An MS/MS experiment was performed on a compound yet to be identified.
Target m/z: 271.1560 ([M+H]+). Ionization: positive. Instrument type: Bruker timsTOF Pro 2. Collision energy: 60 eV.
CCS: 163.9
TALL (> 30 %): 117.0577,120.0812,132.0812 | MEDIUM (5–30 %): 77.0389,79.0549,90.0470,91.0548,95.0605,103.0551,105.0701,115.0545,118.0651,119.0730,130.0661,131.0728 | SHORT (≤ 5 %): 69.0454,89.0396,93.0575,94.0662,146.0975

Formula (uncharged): C15H18N4O
Can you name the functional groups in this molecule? amide; secondary amine; benzene ring; pyrazole
Best-matching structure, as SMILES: O=C(CNCCn1cccn1)N1CCc2ccccc21
